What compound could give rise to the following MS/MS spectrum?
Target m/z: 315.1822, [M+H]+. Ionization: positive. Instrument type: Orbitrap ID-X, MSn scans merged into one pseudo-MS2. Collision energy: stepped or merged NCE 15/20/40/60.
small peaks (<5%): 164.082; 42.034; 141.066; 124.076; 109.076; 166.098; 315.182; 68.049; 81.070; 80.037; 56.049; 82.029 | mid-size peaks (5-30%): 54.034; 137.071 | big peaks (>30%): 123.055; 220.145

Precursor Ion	C17H23N4O2+
Formula	C17H22N4O2
Smiles	Cc1cc(C(=O)N2CCCC(COc3ccncc3)C2)n(C)n1
